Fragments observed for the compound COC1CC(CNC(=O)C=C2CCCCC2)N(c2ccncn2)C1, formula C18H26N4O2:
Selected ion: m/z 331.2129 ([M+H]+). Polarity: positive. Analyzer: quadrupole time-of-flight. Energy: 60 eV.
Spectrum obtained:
#Peak m/z	rel. int.	Ion
77.039	0.11	C6H5+
79.054	0.23	C6H7+
80.037	0.13	C4H4N2+
82.066	0.21	C5H8N+
93.070	0.18	C7H9+
95.086	0.73	C7H11+
96.056	0.24	C4H6N3+
108.056	0.38	C5H6N3+
110.048	0.12
120.057	1.00	C6H6N3+
123.081	0.44	C8H11O+
132.056	0.12	C7H6N3+
133.077	0.13	C8H9N2+
134.072	0.20	C7H8N3+
137.059	0.45	C8H9O2+
152.082	0.21	C7H10N3O+
160.088	0.64	C9H10N3+
192.114	0.38	C10H14N3O+
209.140	0.11	C10H17N4O+
